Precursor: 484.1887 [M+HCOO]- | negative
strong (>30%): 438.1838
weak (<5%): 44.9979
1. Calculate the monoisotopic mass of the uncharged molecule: 439.1907
2. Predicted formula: C24H26FN3O4
3. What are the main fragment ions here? 438.1838 C24H25FN3O4-
4. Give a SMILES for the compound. CC1c2cc3c(cc2C2(CCCC2)CN1C(=O)Nc1ccc(F)c(C(N)=O)c1)OCCO3
5. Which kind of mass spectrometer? Orbitrap ID-X
6. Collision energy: 15% (normalized)
